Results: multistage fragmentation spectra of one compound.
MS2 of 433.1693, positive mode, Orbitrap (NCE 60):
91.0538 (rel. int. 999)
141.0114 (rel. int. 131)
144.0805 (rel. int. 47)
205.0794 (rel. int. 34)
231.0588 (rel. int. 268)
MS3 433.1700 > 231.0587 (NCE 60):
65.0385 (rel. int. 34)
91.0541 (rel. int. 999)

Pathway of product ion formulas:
C24H25N4O2S+ -(C12H14N2O)-> C12H11N2OS+
Adduct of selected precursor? [M+H]+. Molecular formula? C24H24N4O2S. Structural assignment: CC(=O)N(Cc1ccccc1)c1nc(C)c(C(=O)NCCc2c[nH]c3ccccc23)s1.
